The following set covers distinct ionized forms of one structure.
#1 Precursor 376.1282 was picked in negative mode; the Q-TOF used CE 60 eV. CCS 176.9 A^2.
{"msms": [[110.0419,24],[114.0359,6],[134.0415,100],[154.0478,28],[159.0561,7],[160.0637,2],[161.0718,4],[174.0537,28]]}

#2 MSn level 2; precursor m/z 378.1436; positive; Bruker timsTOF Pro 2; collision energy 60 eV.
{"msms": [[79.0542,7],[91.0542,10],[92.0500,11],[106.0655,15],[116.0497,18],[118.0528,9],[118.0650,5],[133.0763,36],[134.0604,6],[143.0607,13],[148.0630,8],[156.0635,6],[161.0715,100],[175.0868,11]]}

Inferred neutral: 377.1355 from 376.1282 as [M-H]-, 377.1363 from 378.1436 as [M+H]+
1. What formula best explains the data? C19H18F3N3O2
2. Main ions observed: from the [M-H]- precursor, 174.0537 C8H7F3N-; 159.0561 C9H7N2O-; 154.0478 C8H6F2N-; 134.0415 C8H5FN-; 110.0419 C3H6F2NO-
3. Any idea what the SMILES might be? Cc1[nH]c(=O)c(C#N)c(C)c1CCC(=O)N(CC(F)F)c1ccccc1F
